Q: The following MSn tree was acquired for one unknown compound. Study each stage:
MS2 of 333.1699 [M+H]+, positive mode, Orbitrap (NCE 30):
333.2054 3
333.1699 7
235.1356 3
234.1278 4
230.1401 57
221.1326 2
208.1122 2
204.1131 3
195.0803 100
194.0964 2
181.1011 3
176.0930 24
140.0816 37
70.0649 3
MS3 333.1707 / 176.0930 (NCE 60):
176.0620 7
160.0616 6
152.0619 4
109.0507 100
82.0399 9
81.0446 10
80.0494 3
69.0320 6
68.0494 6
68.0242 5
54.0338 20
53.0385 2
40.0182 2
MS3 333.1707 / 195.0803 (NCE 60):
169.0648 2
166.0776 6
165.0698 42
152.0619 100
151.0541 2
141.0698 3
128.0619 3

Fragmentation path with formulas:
C20H21N4O+, minus C6H10N4 gives C14H11O+
1. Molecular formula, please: C20H20N4O
2. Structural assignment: Cc1ccc(-c2ccc(C(=O)N3CC(Cn4ccnn4)C3)cc2)cc1
